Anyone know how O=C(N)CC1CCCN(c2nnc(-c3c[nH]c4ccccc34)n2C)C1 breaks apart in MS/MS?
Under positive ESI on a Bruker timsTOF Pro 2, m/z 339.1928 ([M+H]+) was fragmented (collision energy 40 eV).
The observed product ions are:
322.167 (100), 294.164 (37), 214.109 (14), 226.109 (13), 266.140 (13), 252.125 (10), 339.193 (7), 295.174 (6), 142.053 (6), 280.156 (5), 240.125 (4), 157.077 (3), 240.089 (3), 108.081 (3), 81.070 (3)
Ion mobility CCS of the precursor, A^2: 182.8
